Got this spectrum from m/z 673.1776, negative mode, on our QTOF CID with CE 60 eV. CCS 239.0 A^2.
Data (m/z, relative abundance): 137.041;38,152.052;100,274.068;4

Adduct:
[2M-H]-
Anyone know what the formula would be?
C17H14F3NO3
Compound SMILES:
c1c(F)ccc(C(CC(=O)O)NC(=O)c2cccc(F)c2C)c1F
